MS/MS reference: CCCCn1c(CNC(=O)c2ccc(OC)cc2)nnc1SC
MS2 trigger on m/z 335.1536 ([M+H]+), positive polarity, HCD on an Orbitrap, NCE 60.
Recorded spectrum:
	92.0258,2 = C6H4O+
	95.0493,7 = C6H7O+
	101.0170,3
	105.0449,3 = C6H5N2+
	125.0601,8
	135.0445,100 = C8H7O2+
